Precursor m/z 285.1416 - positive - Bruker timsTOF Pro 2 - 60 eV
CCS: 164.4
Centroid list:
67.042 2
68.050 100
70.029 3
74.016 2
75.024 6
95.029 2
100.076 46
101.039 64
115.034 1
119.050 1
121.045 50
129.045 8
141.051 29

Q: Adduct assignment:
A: [M+H]+
Q: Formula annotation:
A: C14H18F2N2O2
Q: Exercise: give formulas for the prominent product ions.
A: 121.045 C8H6F+, 101.039 C8H5+, 68.050 C4H6N+
Q: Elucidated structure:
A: COC1CNC(C(=O)NCCc2c(F)cccc2F)C1
